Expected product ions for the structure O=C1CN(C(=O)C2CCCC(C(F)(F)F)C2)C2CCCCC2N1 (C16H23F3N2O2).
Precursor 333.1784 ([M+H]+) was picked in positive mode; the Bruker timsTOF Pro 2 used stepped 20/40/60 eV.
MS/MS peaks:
81.070 (6, C6H9+), 98.097 (13, C6H12N+), 109.045 (8, C7H6F+), 110.097 (11, C7H12N+), 111.061 (14), 127.124 (5, C7H15N2+), 131.067 (22, C7H9F2+), 151.074 (9, C7H10F3+), 155.119 (34, C8H15N2O+), 305.185 (18, C15H24F3N2O+), 333.179 (100, C16H24F3N2O2+)
Ion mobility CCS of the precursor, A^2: 178.3
